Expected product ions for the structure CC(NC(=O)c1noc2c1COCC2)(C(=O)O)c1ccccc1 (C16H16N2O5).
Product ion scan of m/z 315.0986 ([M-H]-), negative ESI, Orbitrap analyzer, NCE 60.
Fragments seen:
40.0188(19) C2H2N-
41.9981(100) CNO-
52.0188(22) C3H2N-
69.0341(51)
94.0293(18) C5H4NO-
118.0657(30) C8H8N-
122.0242(37) C6H4NO2-
156.0812(28)
171.0558(45)
183.0557(89) C11H7N2O-
198.0791(25)
226.0741(27)
